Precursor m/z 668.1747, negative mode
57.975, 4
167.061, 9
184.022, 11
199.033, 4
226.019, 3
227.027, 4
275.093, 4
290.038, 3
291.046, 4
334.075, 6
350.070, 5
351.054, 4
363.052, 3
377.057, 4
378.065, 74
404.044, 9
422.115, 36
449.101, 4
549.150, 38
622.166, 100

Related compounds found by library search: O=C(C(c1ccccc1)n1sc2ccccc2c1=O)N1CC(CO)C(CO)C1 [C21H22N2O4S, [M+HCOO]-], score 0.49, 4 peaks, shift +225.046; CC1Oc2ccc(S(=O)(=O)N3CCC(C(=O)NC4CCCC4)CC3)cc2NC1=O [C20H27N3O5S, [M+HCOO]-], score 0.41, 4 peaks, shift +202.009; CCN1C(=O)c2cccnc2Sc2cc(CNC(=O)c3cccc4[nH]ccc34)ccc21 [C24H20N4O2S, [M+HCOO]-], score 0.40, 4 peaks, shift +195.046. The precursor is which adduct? [M+HCOO]-. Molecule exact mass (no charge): 623.1762. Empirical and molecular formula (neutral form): C29H27F2N7O5S. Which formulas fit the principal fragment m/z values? 622.166 C29H26F2N7O5S-. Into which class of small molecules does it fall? Benzenoids > Benzene and substituted derivatives > N-phenylureas. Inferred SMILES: CONC(=O)Nc1ccc(-c2sc3c(c2CN(C)C)c(=O)n(-c2ccc(OC)nn2)c(=O)n3Cc2c(F)cccc2F)cc1. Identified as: Relugolix. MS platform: Orbitrap ID-X. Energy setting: stepped or merged NCE 15/20/60.
